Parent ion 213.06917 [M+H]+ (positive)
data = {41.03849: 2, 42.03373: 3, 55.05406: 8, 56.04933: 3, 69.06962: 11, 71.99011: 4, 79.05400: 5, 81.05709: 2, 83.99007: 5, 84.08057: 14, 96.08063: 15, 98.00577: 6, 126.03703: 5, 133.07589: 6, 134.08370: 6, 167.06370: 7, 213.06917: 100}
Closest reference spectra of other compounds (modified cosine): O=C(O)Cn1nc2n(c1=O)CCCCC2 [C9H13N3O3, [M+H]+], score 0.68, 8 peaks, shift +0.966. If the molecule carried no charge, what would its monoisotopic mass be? 212.0619. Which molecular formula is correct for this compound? C9H12N2O2S. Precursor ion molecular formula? C9H13N2O2S+. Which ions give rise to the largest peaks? 84.08057 C5H10N+; 69.06962 C5H9+; 55.05406 C4H7+. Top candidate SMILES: O=C(O)c1csc(N2CCCCC2)n1. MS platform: Orbitrap ID-X, MSn scans merged into one pseudo-MS2. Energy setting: stepped or merged NCE 20/40/45/60.
